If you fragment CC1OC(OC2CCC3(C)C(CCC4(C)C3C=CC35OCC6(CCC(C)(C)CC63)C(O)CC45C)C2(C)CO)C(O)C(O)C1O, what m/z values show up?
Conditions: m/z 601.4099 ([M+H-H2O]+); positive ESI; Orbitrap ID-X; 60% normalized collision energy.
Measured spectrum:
57.033 : 42, 75.044 : 100, 81.069 : 25, 93.070 : 21, 95.085 : 27, 105.069 : 43, 107.085 : 34, 119.085 : 34, 121.101 : 23, 133.101 : 25, 145.101 : 31, 159.116 : 31, 171.117 : 24, 187.148 : 25
